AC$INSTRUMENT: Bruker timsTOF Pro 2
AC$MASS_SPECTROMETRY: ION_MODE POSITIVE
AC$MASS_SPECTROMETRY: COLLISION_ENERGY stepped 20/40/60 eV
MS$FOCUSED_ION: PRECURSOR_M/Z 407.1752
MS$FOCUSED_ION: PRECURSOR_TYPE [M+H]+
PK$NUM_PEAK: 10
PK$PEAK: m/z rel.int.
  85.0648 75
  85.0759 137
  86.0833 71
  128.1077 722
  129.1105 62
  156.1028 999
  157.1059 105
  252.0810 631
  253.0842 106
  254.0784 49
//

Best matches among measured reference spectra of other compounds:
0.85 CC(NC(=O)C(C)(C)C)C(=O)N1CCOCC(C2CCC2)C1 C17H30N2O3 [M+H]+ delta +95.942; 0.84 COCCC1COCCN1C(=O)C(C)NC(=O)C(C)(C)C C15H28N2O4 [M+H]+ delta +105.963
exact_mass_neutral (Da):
406.1675
Formulas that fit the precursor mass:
C19H26N4O4S (+1.1 ppm), C15H30F3N2O3PS (+3.0 ppm), C16H25ClF2N6O2 (-4.0 ppm), C23H18N8 (+6.1 ppm), C13H31ClN4O6S (+6.5 ppm); 138 CHNOPSFCl formulas within 10 ppm
Anyone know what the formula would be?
C19H26N4O4S
Please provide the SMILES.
CC(NC(=O)C(C)(C)C)C(=O)N1CCN(S(=O)(=O)c2ccc(C#N)cc2)CC1
